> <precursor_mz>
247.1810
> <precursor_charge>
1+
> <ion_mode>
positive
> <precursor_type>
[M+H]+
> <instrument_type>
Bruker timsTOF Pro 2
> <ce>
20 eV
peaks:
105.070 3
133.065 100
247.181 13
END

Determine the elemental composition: C15H22N2O
SMILES: CNCC1CCN(C(=O)c2ccc(C)cc2C)C1
